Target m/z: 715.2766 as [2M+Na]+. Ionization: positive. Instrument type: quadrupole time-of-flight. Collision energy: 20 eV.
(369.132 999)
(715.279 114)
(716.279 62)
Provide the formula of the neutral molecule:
C20H18N4O2
Fragment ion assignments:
369.132 C20H18N4NaO2+
